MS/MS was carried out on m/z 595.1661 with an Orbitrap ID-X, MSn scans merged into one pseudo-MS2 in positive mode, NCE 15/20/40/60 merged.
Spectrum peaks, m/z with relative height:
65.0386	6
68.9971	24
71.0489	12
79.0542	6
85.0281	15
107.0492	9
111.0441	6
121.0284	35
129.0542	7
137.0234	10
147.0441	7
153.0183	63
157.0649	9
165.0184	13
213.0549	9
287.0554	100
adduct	[M+H]+
formula	C27H30O15
diagnostic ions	153.0183 = flavonoid A-ring RDA ion (1,3A+)
rdbe	13
class	Phenylpropanoids and polyketides > Flavonoids > Flavonoid glycosides
np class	Shikimates and Phenylpropanoids; Flavonoids
name	kaempferol 3-neohesperidoside
smiles	CC1OC(OC2C(Oc3c(-c4ccc(O)cc4)oc4cc(O)cc(O)c4c3=O)OC(CO)C(O)C2O)C(O)C(O)C1O
